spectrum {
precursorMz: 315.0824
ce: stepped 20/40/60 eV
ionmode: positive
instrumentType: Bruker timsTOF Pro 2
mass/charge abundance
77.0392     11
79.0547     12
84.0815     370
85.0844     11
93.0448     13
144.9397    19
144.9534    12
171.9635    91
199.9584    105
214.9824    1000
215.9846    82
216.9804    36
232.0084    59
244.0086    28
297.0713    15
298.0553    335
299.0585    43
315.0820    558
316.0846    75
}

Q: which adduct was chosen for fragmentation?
[M+H]+
Elemental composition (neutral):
C12H19BrN4O
SMILES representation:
CC(C)c1n[nH]c(C(=O)N2CCCC(N)C2)c1Br
Name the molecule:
1-[4-bromo-3-(propan-2-yl)-1H-pyrazole-5-carbonyl]piperidin-3-amine
